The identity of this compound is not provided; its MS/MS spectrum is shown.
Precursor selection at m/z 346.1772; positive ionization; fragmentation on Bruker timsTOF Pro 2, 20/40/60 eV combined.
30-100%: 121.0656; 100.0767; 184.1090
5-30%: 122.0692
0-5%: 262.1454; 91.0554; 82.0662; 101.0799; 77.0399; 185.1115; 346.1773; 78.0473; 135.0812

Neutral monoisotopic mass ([M+H]+): 346.1772 - 1.0073 = 345.1699 Da
Got 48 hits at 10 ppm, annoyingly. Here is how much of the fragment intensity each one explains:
C11H23N9O2S +1.1 ppm, 99%
C18H23N3O4 +3.1 ppm, 97%
C13H23F4N3O3 +6.9 ppm, 99%
C11H20FN9O3 +7.6 ppm, 99%
Fragment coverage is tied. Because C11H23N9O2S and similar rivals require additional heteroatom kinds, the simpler C18H23N3O4 is chosen (+3.1 ppm; RDBE 9).
What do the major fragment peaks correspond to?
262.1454 C15H20NO3+, loss of C3H4N2O
184.1090 C8H14N3O2+, loss of C10H10O2
121.0656 C8H9O+, loss of C10H15N3O3; methoxybenzyl
100.0767 C5H10NO+, loss of C13H14N2O3; methylene-morpholinium
91.0554 C7H7+, loss of C11H17N3O4; benzyl/tropylium
Portions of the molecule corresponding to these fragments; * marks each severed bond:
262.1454 *C1C(C)OCCN1C(=O)CCc1ccc(OC)cc1
184.1090 *N1CCOC(C)C1c1nc(C)no1
121.0656 *Cc1ccc(OC)cc1
100.0767 *C1C(C)OCCN1*
Conclusion: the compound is COc1ccc(CCC(=O)N2CCOC(C)C2c2nc(C)no2)cc1, formula C18H23N3O4.
